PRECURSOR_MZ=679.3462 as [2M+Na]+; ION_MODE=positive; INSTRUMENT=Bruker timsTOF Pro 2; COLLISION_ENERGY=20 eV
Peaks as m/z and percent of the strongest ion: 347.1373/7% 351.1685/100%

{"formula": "C19H24N2O3", "fragments": "351.1685 C19H24N2NaO3+"}
